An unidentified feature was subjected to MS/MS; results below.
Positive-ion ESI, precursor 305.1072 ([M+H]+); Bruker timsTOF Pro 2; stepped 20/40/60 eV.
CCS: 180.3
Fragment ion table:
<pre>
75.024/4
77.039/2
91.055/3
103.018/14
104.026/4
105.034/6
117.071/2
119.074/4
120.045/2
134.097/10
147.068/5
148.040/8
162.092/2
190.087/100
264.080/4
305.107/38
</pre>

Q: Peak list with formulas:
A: 190.087 C11H12NO2+, 134.097 C9H12N+, 103.018 C7H3O+
Q: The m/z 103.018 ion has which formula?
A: C7H3O+
Q: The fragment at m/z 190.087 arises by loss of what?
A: C3H5N3S
Q: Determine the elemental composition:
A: C14H16N4O2S
Q: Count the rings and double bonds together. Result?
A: 9
Q: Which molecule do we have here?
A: N1-(3-methyl-1,2,4-thiadiazol-5-yl)-N4-(propan-2-yl)benzene-1,4-dicarboxamide
Q: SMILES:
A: Cc1nsc(NC(=O)c2ccc(C(=O)NC(C)C)cc2)n1
